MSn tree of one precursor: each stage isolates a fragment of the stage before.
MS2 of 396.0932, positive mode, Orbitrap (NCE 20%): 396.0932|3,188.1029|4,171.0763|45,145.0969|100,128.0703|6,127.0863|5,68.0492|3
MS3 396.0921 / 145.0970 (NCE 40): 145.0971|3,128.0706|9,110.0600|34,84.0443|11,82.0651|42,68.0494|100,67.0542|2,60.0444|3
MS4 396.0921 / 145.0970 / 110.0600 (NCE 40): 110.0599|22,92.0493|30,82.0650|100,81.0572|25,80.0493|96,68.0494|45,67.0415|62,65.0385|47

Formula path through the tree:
C17H23BrN3O3+, minus C11H10BrNO gives C6H13N2O2+, minus H5NO gives C6H8NO+
Q: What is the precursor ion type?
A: [M+H]+
Q: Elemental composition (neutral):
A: C17H22BrN3O3
Q: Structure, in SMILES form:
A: NC(=O)CC1CN(C(=O)NCC2(c3cccc(Br)c3)CC2)CC1O
